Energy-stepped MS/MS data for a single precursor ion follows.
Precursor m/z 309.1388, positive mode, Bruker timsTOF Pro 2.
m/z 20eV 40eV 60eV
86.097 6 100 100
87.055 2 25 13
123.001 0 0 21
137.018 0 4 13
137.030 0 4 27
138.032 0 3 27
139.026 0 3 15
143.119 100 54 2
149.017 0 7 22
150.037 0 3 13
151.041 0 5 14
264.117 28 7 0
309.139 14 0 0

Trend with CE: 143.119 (C7H15N2O+) dominant early, 86.097 (C5H12N+) dominant late.
Adduct: [M+H]+
Fragments: 264.117 C13H18N3OS+, 149.017 C7H5N2S+, 143.119 C7H15N2O+, 137.030 C7H7NS+, 137.018 C6H5N2S+, 123.001 C5H3N2S+, 87.055 C3H7N2O+, 86.097 C5H12N+
Formula: C14H20N4O2S
Smiles: CC(C)CN(CCC(=O)Nc1sccc1C#N)CC(N)=O
